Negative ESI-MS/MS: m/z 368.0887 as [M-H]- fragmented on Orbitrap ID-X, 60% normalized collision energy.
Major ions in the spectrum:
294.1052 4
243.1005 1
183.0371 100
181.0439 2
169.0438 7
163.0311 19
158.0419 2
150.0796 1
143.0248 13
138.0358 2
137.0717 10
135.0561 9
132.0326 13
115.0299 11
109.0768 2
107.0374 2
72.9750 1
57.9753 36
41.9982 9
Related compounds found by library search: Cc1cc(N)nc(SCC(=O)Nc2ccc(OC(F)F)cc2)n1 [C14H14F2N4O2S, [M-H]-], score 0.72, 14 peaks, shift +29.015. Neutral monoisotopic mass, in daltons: 369.0959. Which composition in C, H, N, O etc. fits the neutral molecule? C16H17F2N3O3S. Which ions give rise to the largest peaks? 169.0438 C7H9N2OS-, 137.0717 C7H9N2O-, 135.0561 C7H7N2O-, 57.9753 CNS-, 41.9982 CNO-. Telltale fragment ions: 41.9982 = cyanate. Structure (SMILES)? CCCc1cc(=O)[nH]c(SCC(=O)Nc2ccc(OC(F)F)cc2)n1. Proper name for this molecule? MMP-9-IN-1.
